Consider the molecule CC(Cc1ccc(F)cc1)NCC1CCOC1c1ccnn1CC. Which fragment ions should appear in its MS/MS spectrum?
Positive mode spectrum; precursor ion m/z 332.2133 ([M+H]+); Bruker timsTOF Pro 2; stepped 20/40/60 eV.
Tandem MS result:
94.065[3] <C6H8N+>
109.045[100] <C7H6F+>
121.076[11] <C7H9N2+>
137.076[26] <C9H10F+>
137.108[4] <C8H13N2+>
149.107[3] <C9H13N2+>
166.103[33] <C10H13FN+>
167.118[93] <C9H15N2O+>
332.213[6] <C19H27FN3O+>
